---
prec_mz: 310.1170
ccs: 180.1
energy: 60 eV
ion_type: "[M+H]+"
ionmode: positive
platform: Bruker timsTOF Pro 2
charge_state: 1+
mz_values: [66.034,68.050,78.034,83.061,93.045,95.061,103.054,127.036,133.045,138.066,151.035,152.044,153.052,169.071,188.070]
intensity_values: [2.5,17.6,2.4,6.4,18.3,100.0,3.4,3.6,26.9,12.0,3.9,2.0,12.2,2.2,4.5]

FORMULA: C15H14F3N3O
NAME: 5-methyl-N-{1-[3-(trifluoromethyl)phenyl]ethyl}pyrazine-2-carboxamide
SMILES: c1ccc(C(C)NC(=O)c2cnc(C)cn2)cc1C(F)(F)F
